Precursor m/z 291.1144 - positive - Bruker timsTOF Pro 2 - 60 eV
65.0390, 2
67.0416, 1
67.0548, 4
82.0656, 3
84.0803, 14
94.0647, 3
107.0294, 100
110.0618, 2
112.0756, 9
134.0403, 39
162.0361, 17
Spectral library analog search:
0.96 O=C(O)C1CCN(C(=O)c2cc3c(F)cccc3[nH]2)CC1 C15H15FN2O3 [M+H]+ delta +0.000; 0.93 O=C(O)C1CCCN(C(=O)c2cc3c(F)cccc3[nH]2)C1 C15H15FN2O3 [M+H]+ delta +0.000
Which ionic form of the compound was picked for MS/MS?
[M+H]+
Formula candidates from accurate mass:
C15H15FN2O3 (+1.6 ppm), C12H20Cl2N4 (+2.1 ppm), C18H14N2O2 (+5.5 ppm); 41 CHNOPSFCl formulas within 10 ppm
What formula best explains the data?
C15H15FN2O3
Which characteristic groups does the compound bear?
carboxylic acid, amide, benzene ring, indole, piperidine, aryl fluoride
Report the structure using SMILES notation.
O=C(O)C1CCN(C(=O)c2cc3cc(F)ccc3[nH]2)CC1
